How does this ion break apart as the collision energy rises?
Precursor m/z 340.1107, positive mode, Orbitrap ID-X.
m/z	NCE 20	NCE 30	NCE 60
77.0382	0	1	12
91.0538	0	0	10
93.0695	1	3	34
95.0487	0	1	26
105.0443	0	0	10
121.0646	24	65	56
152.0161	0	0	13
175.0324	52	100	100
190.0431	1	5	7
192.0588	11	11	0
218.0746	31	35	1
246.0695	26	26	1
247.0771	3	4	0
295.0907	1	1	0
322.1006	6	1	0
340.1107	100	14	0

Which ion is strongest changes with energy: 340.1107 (C18H18N3O2S+) at the low end, 175.0324 (C9H7N2S+) at the high end.
- Fragmented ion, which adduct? [M+H]+
- For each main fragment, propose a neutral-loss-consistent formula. 246.0695 C12H12N3OS+; 218.0746 C11H12N3S+; 192.0588 C9H10N3S+; 175.0324 C9H7N2S+; 121.0646 C8H9O+; 95.0487 C6H7O+; 93.0695 C7H9+; 77.0382 C6H5+
- Elemental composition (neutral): C18H17N3O2S
- Structure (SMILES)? CC(Oc1ccccc1)C(=O)NCc1nccnc1-c1ccsc1
